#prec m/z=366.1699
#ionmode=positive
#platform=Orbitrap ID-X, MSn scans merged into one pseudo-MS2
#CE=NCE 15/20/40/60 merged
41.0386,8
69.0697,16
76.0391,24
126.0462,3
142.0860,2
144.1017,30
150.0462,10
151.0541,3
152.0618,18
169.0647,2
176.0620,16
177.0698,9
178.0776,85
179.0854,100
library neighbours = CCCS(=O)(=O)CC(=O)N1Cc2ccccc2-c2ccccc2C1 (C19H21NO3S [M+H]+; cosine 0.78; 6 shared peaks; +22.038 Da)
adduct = [M+H]+
candidate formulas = C22H23NO4 (-0.2 ppm), C10H23F4N7OS (+1.5 ppm), C23H24FNS (+3.5 ppm); 33 CHNOPSFCl formulas within 5 ppm
formula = C22H23NO4
fragments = 179.0854 C14H11+, 178.0776 C14H10+, 152.0618 C12H8+, 144.1017 C7H14NO2+, 76.0391 C2H6NO2+
groups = carboxylic acid, carbamate, benzene ring
name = N-Fmoc-N-cyclopentylglycine
smiles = O=C(O)CN(C(=O)OCC1c2ccccc2-c2ccccc21)C1CCCC1
